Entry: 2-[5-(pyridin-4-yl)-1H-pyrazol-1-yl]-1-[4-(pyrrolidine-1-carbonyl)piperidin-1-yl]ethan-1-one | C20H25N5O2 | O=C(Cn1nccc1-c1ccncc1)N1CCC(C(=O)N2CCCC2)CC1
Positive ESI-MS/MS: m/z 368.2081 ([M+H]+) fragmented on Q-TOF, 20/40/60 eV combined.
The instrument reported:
peak_mz|Rel. Int.|assignment
96.0813|0.05|C6H10N+
131.0610|0.09|
158.0718|0.54|C9H8N3+
186.0669|0.07|C10H8N3O+
269.1404|0.07|C15H17N4O+
297.1352|0.07|C16H17N4O2+
368.2096|1.00|C20H26N5O2+
Ion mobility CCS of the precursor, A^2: 190.5
